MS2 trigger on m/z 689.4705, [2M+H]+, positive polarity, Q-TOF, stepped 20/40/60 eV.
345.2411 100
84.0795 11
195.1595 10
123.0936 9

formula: C18H28N6O
fragments: 345.2411 C18H29N6O+; 195.1595 C10H19N4+; 123.0936 C7H11N2+; 84.0795 C5H10N+
smiles: Cc1nn(C)c(C)c1CC(=O)N1CCCCC1c1n[nH]c(C(C)C)n1
name: 1-{2-[5-(propan-2-yl)-1H-1,2,4-triazol-3-yl]piperidin-1-yl}-2-(1,3,5-trimethyl-1H-pyrazol-4-yl)ethan-1-one
